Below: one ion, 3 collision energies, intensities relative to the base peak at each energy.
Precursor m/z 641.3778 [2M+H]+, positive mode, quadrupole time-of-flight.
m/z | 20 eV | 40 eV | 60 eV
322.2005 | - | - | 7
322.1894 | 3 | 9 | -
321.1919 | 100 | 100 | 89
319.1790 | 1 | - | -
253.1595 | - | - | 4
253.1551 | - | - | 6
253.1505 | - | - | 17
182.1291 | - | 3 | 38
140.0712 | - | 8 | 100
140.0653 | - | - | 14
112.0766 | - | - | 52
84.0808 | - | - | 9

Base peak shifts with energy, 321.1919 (C16H25N4O3+) first, then 140.0712 (C7H10NO2+) at the top of the ramp.
fragments	321.1919 C16H25N4O3+, 182.1291 C9H16N3O+, 140.0712 C7H10NO2+, 112.0766 C6H10NO+
formula	C16H24N4O3
smiles	c1nccn1CC1CC(O)C(NC(=O)CN2CCCCC2=O)C1
